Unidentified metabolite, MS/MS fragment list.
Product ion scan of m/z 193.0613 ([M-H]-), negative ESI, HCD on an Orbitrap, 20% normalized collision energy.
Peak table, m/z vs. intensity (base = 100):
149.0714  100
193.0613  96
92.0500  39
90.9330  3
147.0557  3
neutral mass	194.0691
neutral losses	CO2 (carbon dioxide) to 149.0714
formula	C9H10N2O3
class	Benzoic acids and derivatives
np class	Amino acids and Peptides / Small peptides
groups	carboxylic acid; amide; aniline nitrogen; benzene ring
smiles	Nc1ccc(C(=O)NCC(=O)O)cc1
name	4-Aminohippuric acid
reported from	Daphnia magna
